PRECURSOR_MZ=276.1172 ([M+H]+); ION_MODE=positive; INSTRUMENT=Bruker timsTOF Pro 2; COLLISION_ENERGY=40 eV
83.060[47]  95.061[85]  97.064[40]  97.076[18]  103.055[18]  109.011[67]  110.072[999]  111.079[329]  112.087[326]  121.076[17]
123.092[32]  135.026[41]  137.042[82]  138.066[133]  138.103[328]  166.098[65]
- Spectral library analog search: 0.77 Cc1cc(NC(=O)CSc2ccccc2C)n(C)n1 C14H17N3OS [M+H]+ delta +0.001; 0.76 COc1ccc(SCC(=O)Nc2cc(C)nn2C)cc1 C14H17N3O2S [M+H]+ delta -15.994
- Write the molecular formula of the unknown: C14H17N3OS
- MS2 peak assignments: 166.098 C8H12N3O+; 138.103 C7H12N3+; 138.066 C6H8N3O+; 137.042 C8H9S+; 112.087 C5H10N3+; 110.072 C5H8N3+; 109.011 C6H5S+; 95.061 C5H7N2+
- Canonical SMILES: Cc1cc(NC(=O)C(C)Sc2ccccc2)n(C)n1
